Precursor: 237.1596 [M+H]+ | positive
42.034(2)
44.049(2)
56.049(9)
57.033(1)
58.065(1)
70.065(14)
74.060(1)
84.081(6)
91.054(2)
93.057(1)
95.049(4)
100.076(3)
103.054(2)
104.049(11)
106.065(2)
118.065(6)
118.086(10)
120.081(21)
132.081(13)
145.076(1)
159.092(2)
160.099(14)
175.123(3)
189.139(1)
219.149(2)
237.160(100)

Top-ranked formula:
C13H20N2O2
What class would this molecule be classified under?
Piperazines
Top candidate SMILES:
C(O)C(O)CN1CCN(c2ccccc2)CC1
Which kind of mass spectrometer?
Orbitrap ID-X
Energy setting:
stepped or merged NCE 20/45/60
